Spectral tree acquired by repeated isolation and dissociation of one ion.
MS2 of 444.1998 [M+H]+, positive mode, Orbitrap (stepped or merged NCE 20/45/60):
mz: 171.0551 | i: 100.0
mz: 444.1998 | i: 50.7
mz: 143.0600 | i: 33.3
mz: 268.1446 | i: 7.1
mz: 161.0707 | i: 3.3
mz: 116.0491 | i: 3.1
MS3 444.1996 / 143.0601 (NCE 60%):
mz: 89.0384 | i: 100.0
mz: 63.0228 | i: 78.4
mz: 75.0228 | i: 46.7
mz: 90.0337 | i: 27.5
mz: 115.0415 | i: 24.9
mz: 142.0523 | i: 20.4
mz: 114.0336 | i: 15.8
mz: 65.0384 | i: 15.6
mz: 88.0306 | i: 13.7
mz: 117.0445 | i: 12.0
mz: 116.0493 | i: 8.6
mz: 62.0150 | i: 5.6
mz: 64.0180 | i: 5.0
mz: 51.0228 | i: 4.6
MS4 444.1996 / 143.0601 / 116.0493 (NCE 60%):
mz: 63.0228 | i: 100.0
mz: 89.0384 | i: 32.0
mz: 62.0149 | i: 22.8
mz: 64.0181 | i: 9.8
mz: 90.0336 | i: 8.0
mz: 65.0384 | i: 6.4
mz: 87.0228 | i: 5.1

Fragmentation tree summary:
C23H25F3N5O+, minus C14H18F3N3O gives C9H7N2+, minus CHN gives C8H6N+
formula: C23H24F3N5O
smiles: CN(CC1CCN(C(=O)c2cccc(-n3cccn3)c2)CC1)c1cc(C(F)(F)F)ccn1
